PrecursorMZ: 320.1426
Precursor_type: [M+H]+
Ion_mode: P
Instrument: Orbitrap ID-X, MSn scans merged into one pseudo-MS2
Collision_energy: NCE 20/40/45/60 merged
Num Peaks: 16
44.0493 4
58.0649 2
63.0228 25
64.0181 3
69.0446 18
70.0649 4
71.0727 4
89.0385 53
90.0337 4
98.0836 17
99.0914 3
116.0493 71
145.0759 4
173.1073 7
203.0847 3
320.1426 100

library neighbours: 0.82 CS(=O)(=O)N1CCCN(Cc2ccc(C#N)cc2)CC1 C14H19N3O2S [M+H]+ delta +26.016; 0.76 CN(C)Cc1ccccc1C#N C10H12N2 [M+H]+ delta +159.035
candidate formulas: C16H21N3O2S (-0.4 ppm), C14H23FNO4P (+1.4 ppm), C11H22ClN7S (+2.3 ppm), C10H24Cl2FN5O (+3.5 ppm), C9H18FN9OS (+4.4 ppm); 23 CHNOPSFCl formulas within 5 ppm
formula: C16H21N3O2S
fragments: 116.0493 C8H6N+; 98.0836 C5H10N2+; 89.0385 C7H5+
groups: tertiary amine; nitrile; sulfonamide; benzene ring
smiles: N#Cc1cccc(CN2CCCN(S(=O)(=O)C3CC3)CC2)c1
name: 3-{[4-(cyclopropanesulfonyl)-1,4-diazepan-1-yl]methyl}benzonitrile
